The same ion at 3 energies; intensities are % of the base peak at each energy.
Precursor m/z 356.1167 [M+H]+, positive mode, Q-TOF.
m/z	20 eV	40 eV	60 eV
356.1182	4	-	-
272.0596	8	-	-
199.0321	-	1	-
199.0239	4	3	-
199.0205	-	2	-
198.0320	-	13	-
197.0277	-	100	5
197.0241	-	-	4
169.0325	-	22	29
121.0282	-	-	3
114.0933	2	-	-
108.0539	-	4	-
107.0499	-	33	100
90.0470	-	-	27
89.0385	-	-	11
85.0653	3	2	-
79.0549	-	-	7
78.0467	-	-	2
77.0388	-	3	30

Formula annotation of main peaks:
197.0277 C9H9O3S+, 169.0325 C8H9O2S+, 90.0470 C7H6+, 89.0385 C7H5+, 77.0388 C6H5+
Elemental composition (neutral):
C16H21NO6S
Top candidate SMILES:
Cc1ccc(S(C)(=O)=O)cc1C(=O)N(CC(=O)O)C1CCOCC1
Compound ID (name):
2-[1-(5-methanesulfonyl-2-methylphenyl)-N-(oxan-4-yl)formamido]acetic acid
